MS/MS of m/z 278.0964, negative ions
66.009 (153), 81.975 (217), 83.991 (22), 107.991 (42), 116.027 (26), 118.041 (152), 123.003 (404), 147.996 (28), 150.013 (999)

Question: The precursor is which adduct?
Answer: [M-H]-
Question: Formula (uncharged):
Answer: C13H17N3O2S
Question: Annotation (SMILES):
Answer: CCC(CC)(CNc1ncnc2ccsc12)C(=O)O
Question: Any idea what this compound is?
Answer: 2-ethyl-2-[({thieno[3,2-d]pyrimidin-4-yl}amino)methyl]butanoic acid
Question: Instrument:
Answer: Bruker timsTOF Pro 2
Question: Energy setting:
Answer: 60 eV
Question: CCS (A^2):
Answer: 165.3
